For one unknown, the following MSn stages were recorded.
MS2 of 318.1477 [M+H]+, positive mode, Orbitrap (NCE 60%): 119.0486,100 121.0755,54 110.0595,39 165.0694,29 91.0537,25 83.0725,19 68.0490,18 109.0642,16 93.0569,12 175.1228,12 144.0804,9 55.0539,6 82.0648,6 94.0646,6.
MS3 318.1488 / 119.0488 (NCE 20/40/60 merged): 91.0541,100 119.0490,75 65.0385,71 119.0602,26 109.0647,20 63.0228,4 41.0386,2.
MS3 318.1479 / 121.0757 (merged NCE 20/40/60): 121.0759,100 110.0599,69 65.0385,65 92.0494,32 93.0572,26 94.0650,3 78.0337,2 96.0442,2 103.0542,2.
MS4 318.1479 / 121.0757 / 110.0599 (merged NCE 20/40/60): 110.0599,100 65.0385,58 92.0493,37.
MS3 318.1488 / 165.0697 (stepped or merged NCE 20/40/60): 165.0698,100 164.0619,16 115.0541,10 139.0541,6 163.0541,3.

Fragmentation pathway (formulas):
C21H20NO2+, minus C13H13NO gives C8H7O+
C21H20NO2+, minus C8H11NO2 gives C13H9+
Q: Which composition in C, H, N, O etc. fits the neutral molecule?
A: C21H19NO2
Q: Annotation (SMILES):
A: Cc1ccc(C(=O)Nc2cccc(C(O)c3ccccc3)c2)cc1
